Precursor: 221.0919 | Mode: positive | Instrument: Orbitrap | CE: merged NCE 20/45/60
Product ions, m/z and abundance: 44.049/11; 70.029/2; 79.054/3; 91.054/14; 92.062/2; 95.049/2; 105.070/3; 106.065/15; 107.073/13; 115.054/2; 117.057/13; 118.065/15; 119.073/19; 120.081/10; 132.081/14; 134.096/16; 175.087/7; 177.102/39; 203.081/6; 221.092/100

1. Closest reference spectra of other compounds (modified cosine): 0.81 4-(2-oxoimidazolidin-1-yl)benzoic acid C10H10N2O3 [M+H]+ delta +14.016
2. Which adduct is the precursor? [M+H]+
3. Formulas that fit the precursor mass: C9H14F2N2S (+0.2 ppm), C11H12N2O3 (-0.8 ppm), C6H13ClN6O (+3.1 ppm)
4. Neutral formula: C11H12N2O3
5. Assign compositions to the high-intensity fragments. 177.102 C10H13N2O+, 134.096 C9H12N+, 132.081 C9H10N+, 119.073 C8H9N+, 118.065 C8H8N+, 117.057 C8H7N+, 106.065 C7H8N+, 91.054 C7H7+
6. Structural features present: carboxylic acid, urea, benzene ring
7. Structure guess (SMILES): Cc1cc(C(=O)O)ccc1N1CCNC1=O
